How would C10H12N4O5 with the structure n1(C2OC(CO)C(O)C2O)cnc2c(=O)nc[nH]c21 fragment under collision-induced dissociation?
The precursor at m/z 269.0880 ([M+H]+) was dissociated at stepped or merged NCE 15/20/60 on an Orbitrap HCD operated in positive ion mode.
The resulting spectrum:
137.0454 100 C5H5N4O+
119.0348 6 C5H3N4+
110.0345 10
94.0396 4
